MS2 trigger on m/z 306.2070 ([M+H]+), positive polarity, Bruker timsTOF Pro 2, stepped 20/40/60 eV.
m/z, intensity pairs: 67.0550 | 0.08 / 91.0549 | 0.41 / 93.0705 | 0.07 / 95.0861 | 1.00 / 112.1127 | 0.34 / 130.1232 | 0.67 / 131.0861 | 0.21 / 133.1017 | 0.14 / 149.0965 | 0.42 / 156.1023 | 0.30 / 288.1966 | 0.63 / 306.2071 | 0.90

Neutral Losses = H2O (water) to 288.1966
Formula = C18H27NO3
Smiles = CC(c1ccccc1)C(C)(O)C(=O)NCC1CCC(C)(C)O1
